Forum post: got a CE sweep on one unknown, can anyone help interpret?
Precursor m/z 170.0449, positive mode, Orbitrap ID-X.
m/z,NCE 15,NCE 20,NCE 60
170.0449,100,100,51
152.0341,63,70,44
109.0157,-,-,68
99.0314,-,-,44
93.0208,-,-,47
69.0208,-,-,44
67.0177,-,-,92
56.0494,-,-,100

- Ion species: [M+H]+
- Product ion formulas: 152.0341 C7H6NO3+; 109.0157 C5H3NO2+; 93.0208 C5H3NO+
- What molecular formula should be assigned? C7H7NO4
- Structure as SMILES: O=C(O)c1c(OC)cc[nH]c1=O
